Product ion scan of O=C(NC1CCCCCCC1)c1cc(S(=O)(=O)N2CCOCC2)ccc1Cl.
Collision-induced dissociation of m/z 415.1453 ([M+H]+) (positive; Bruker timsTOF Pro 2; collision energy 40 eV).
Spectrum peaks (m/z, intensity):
# m/z;I;assignment
69.0700;55;C5H9+
70.0652;15;C4H8N+
86.0602;97;C4H8NO+
87.0680;65;C4H9NO+
154.0061;54;C7H5ClNO+
200.9412;13;C7H2ClO3S+
202.9571;34;C7H4ClO3S+
217.9683;35;C7H5ClNO3S+
218.9525;13;
288.0097;100;C11H11ClNO4S+
305.0358;38;C11H14ClN2O4S+
Collision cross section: 202.8
